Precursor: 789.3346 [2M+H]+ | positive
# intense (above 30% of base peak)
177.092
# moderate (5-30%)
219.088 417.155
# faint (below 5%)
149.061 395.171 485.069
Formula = C21H22N4O4
Fragments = 219.088 C10H11N4O2+, 177.092 C11H13O2+
Groups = amide, benzene ring, pyridine
Smiles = CCC(NC(=O)CCc1nc(-c2ccccn2)no1)c1ccc2c(c1)OCCO2
Instrument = Bruker timsTOF Pro 2
Collision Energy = 40 eV
Ccs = 263.9
